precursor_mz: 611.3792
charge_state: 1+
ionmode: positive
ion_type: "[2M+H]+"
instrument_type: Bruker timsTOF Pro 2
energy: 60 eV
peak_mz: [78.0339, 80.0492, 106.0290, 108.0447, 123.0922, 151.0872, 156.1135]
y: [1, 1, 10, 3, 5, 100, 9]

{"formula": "C15H23N5O2", "smiles": "CN(C)C(=O)c1ccc(CNc2nnc(CC(C)(C)C)o2)[nH]1", "name": "5-({[5-(2,2-dimethylpropyl)-1,3,4-oxadiazol-2-yl]amino}methyl)-N,N-dimethyl-1H-pyrrole-2-carboxamide"}
